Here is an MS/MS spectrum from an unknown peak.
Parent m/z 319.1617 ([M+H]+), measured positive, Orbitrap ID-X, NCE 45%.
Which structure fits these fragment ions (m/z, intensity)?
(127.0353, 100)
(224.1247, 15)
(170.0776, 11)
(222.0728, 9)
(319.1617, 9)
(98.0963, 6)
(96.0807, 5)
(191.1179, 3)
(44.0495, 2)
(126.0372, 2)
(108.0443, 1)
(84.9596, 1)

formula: C18H20F2N2O
groups: tertiary amine; benzene ring; pyridine; piperidine; aryl fluoride
smiles: c1(OCC2CCCN(Cc3c(F)cccc3F)C2)ccncc1
